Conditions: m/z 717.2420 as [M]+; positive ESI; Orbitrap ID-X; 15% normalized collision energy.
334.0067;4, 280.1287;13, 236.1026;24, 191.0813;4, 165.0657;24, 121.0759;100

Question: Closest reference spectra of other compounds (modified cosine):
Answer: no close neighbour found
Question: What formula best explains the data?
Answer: C35H35F2N8O5S+
Question: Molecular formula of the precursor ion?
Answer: C35H35F2N8O5S+
Question: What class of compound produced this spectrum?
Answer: Amino acids, peptides, and analogues
Question: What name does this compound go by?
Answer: Isavuconazonium
Question: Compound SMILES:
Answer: CNCC(=O)OCc1cccnc1N(C)C(=O)OC(C)[n+]1cnn(CC(O)(c2cc(F)ccc2F)C(C)c2nc(-c3ccc(C#N)cc3)cs2)c1
